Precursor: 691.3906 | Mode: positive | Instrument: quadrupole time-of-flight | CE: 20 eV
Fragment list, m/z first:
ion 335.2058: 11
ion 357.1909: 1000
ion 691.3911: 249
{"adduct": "[2M+Na]+", "formula": "C17H26N4O3", "rdbe": "7"}
